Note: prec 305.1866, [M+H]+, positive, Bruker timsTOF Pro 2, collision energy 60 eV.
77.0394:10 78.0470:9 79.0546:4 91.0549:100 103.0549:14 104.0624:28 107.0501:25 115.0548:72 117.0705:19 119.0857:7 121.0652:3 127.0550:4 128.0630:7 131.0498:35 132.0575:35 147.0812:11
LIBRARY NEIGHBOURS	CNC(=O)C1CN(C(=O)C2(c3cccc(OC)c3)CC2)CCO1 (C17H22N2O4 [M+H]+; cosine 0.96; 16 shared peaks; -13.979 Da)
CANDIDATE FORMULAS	C17H24N2O3 (+2.1 ppm), C12H25ClN6O (+4.9 ppm), C11H25N6O2P (+5.5 ppm), C15H21FN6 (-6.1 ppm); 15 CHNOPSFCl formulas within 10 ppm
FORMULA	C17H24N2O3
SMILES	COc1ccccc1C=CCN1CCCC(O)(CC(N)=O)C1
NAME	2-{3-hydroxy-1-[3-(2-methoxyphenyl)prop-2-en-1-yl]piperidin-3-yl}acetamide
